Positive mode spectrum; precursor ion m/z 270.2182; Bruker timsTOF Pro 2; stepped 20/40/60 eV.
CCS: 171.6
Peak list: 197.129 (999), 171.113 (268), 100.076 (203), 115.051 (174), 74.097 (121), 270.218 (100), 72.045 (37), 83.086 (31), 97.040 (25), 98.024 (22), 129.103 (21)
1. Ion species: [M+H]+
2. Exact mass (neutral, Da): 269.2103
3. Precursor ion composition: C14H28N3O2+
4. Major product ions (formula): 197.129 C10H17N2O2+; 171.113 C8H15N2O2+; 115.051 C4H7N2O2+; 100.076 C5H10NO+; 74.097 C4H12N+
5. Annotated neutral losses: C4H11N (diethylamine) to 197.129
6. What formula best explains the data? C14H27N3O2
7. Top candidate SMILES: CCN(CC)C(=O)NCCC(=O)NC1CCCCC1
